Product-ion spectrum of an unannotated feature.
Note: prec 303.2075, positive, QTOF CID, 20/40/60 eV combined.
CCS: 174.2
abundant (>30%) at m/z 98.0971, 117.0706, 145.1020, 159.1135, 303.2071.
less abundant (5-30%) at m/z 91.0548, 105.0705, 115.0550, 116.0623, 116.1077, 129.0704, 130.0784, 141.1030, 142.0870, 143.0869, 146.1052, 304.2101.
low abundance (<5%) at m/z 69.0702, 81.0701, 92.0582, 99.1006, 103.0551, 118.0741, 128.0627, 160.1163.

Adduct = [M+H]+
Neutral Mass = 302.1994
Fragments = 159.1135 C7H15N2O2+, 145.1020 C11H13+, 142.0870 C7H12NO2+, 117.0706 C9H9+, 116.1077 C6H14NO+, 105.0705 C8H9+, 98.0971 C6H12N+, 91.0548 C7H7+
Formula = C18H26N2O2
Groups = alcohol; urea; benzene ring; pyrrolidine
Smiles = C1CCC(NC(=O)N2CCC(C(C)O)C2)c2ccccc2C1
